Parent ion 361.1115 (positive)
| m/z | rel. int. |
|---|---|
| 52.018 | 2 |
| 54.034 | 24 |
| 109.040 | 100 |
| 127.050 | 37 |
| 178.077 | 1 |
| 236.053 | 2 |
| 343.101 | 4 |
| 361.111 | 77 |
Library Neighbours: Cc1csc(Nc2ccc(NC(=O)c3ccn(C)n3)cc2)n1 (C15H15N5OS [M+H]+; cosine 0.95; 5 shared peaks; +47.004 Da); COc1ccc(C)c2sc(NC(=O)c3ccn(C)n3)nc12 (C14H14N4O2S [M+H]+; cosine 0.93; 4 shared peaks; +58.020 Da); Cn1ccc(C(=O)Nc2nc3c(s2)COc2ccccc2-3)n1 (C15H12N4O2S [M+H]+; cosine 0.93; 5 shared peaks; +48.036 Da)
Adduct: [M+H]+
Formula: C20H16N4OS
Fragments: 343.101 C20H15N4S+; 109.040 C5H5N2O+
Smiles: Cn1ccc(C(=O)Nc2nc(-c3ccc(-c4ccccc4)cc3)cs2)n1
Instrument: Orbitrap ID-X, MSn scans merged into one pseudo-MS2
Collision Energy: merged NCE 20/40/45/60
